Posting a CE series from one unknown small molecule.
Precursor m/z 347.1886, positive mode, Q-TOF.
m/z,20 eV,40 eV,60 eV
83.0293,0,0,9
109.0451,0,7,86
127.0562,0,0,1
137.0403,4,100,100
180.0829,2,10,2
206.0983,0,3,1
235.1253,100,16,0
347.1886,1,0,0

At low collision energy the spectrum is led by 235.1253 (C13H16FN2O+); at high energy, 137.0403 (C8H6FO+) takes over.
- PRECURSOR_TYPE: [M+H]+
- Fragmentation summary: 235.1253 C13H16FN2O+, 180.0829 C10H11FNO+, 137.0403 C8H6FO+, 109.0451 C7H6F+
- Which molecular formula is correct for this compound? C18H23FN4O2
- Enter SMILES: CCCc1noc(CN2CCN(C(=O)c3ccc(C)c(F)c3)CC2)n1
